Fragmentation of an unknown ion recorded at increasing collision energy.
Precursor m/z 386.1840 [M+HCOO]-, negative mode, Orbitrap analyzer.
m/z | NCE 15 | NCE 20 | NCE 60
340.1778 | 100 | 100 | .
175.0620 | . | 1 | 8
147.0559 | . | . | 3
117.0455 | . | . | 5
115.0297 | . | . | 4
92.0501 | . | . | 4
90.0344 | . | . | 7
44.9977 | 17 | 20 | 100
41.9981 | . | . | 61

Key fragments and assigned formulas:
340.1778 C18H22N5O2-; 41.9981 CNO-
Elemental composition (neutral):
C18H23N5O2
SMILES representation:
Cn1nnc2cc(C(=O)NC3CC(=O)N(C4CCCCC4)C3)ccc21
What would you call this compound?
N-(1-cyclohexyl-5-oxopyrrolidin-3-yl)-1-methyl-1H-1,2,3-benzotriazole-5-carboxamide
